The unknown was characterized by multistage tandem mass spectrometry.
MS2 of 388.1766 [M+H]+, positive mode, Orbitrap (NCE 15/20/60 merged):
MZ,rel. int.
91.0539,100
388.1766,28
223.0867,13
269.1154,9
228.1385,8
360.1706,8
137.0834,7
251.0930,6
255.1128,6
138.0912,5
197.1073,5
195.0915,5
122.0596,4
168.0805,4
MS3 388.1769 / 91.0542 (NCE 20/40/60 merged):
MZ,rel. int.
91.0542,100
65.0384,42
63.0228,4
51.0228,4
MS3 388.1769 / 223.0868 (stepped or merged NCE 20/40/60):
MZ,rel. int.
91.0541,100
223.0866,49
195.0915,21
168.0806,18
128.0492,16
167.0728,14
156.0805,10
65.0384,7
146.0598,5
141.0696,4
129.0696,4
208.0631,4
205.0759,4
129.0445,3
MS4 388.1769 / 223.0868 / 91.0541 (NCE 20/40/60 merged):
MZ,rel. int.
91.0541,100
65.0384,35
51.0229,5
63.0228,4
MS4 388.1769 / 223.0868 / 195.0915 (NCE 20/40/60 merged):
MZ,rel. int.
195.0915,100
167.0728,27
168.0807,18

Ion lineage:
C22H22N5O2+, minus C15H15N5O2 gives C7H7+
Question: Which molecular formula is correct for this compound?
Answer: C22H21N5O2
Question: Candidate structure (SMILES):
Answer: COc1ccc(C)cc1NC(=O)c1nnn(Cc2ccccc2)c1-n1cccc1
Question: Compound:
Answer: 1-benzyl-N-(2-methoxy-5-methylphenyl)-5-(1H-pyrrol-1-yl)-1H-1,2,3-triazole-4-carboxamide
